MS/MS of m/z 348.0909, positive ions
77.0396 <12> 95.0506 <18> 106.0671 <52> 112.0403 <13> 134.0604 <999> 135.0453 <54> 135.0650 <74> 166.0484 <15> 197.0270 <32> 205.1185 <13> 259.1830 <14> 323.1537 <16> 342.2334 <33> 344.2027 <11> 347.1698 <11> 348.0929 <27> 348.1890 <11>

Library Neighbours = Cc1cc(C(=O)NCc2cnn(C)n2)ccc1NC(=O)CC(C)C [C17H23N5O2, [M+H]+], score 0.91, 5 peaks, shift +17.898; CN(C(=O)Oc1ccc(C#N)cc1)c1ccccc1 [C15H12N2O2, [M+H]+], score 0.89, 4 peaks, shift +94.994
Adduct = [M+H]+
Candidate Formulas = C9H19ClFN5O4S (+1.7 ppm), C17H17NO5S (+2.5 ppm), C15H14FN5O2S (-4.6 ppm), C10H18FNO11 (-8.0 ppm); 85 CHNOPSFCl formulas within 10 ppm
Formula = C17H17NO5S
Fragments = 197.0270 C9H9O3S+, 135.0453 C8H7O2+, 134.0604 C8H8NO+
Smiles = O=C(O)c1cccc(CNS(=O)(=O)c2ccc3c(c2)CCCO3)c1
Name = 3-[(3,4-dihydro-2H-1-benzopyran-6-sulfonamido)methyl]benzoic acid
Instrument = Bruker timsTOF Pro 2
Collision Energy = 20 eV
Ccs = 189.7
